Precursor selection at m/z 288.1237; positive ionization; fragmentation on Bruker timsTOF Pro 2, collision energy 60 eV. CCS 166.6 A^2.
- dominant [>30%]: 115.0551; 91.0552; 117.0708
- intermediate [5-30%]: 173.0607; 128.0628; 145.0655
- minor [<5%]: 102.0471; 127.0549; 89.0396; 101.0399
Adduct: [M+H]+
Neutral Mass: 287.1158
Precursor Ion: C16H18NO4+
Fragments: 173.0607 C11H9O2+; 145.0655 C10H9O+; 128.0628 C10H8+; 117.0708 C9H9+; 115.0551 C9H7+
Formula: C16H17NO4
Groups: carboxylic acid; amide; benzene ring; pyrrolidine; furan
Smiles: OC(=O)C1CCN(C(=O)c2oc3c(C)cccc3c2C)C1
